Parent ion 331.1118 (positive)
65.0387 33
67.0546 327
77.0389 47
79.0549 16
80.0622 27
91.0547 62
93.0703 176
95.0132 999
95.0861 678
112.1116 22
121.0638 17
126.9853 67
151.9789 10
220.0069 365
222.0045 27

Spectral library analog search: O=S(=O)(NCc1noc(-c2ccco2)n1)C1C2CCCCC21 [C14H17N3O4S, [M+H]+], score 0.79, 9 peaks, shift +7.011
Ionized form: [M+H]+
Neutral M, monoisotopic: 330.1038
Elemental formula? C17H18N2O3S
Give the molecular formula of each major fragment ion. 220.0069 C10H6NO3S+; 95.0861 C7H11+; 95.0132 C5H3O2+
Inferred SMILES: O=C(Nc1ccc(C(=O)NC(C2CC2)C2CC2)s1)c1ccco1
Which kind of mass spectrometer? Bruker timsTOF Pro 2
CE: 40 eV
CCS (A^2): 180.2
